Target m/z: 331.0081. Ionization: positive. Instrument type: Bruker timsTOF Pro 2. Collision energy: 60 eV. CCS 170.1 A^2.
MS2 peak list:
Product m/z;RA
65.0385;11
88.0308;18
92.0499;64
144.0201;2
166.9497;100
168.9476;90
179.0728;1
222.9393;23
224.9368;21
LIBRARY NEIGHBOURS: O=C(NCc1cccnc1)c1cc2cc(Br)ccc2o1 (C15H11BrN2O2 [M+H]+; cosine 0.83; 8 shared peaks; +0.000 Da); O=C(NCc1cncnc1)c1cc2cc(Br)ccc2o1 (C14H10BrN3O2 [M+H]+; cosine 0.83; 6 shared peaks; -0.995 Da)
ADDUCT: [M+H]+
FORMULA: C15H11BrN2O2
FRAGMENTS: 222.9393 C9H4BrO2+; 166.9497 C7H4Br+; 92.0499 C6H6N+; 88.0308 C7H4+
SMILES: O=C(NCc1ccccn1)c1cc2cc(Br)ccc2o1
